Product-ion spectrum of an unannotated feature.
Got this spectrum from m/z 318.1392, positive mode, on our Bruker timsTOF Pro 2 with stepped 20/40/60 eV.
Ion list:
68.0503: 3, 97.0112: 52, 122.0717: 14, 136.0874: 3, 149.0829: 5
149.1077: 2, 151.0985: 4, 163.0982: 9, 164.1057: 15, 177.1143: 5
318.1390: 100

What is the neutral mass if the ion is [M+H]+? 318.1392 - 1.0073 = 317.1319 Da.
Formula: C15H19N5OS, +2.8 ppm, RDBE 9 (one of 39 candidates at 10 ppm).
Working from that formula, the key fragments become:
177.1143 C9H13N4+, loss of C6H7NOS
163.0982 C8H11N4+, loss of C7H9NOS
149.0829 C7H9N4+, loss of C8H11NOS
122.0717 C6H8N3+, loss of C9H12N2OS
97.0112 C5H5S+, loss of C10H15N5O
Explained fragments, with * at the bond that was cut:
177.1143 *CN1CCn2c(nnc2C2CC2)C1
163.0982 *N1CCn2c(nnc2C2CC2)C1
97.0112 *Cc1cccs1
Verdict: O=C(CN1CCn2c(nnc2C2CC2)C1)NCc1cccs1 (formula C15H19N5OS).
